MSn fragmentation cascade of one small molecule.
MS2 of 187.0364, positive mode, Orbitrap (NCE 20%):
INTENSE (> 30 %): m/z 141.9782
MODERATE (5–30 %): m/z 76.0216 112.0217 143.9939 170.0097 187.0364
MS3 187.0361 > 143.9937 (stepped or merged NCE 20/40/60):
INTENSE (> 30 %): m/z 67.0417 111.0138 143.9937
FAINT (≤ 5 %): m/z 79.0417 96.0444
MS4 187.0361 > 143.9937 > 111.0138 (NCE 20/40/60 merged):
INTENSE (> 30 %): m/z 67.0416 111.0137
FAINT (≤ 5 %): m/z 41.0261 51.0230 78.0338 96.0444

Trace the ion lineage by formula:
C7H11N2S2+ -(C2H5N)-> C5H6NS2+ -(HS)-> C5H5NS+
1. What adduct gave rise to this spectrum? [M+H]+
2. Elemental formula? C7H10N2S2
3. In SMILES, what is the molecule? NCCSSc1ccccn1
